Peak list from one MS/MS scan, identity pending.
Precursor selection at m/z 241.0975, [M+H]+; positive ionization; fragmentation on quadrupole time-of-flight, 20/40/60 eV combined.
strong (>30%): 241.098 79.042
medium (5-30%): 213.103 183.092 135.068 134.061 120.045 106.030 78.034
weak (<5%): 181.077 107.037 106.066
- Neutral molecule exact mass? 240.0899
- m/z 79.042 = C5H5N+
- Best-fit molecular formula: C14H12N2O2
- What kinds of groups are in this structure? amide, benzene ring, pyridine
- Tentative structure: O=C(c1ccncc1)N1CCOc2ccccc21
- Which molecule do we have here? 4-(pyridine-4-carbonyl)-3,4-dihydro-2H-1,4-benzoxazine
